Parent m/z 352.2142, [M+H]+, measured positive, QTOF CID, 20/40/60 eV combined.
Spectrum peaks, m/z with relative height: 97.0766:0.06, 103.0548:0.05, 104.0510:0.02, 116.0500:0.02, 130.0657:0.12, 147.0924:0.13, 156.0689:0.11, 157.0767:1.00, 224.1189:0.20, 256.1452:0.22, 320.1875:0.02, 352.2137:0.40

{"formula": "C20H25N5O", "smiles": "COC1CC(c2nc(C)c(C)[nH]2)N(Cc2nccn2-c2ccccc2)C1"}
